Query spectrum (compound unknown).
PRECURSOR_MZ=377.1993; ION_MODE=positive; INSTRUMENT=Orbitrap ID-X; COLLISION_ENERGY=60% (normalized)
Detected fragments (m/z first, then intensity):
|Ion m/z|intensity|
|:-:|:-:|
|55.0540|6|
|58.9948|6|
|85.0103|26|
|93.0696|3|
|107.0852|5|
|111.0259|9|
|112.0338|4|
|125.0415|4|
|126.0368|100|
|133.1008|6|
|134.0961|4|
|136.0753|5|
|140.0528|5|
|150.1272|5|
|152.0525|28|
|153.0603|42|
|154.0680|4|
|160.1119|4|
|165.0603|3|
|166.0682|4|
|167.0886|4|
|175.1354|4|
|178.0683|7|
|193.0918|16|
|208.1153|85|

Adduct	[M+H]+
Neutral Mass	376.1933
Precursor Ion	C19H29N4O2S+
Formula	C19H28N4O2S
Smiles	CC1(C)Cc2nc(Cn3cc(C4(O)CCOCC4)nn3)sc2C(C)(C)C1
Name	4-{1-[(5,5,7,7-tetramethyl-4,5,6,7-tetrahydro-1,3-benzothiazol-2-yl)methyl]-1H-1,2,3-triazol-4-yl}oxan-4-ol
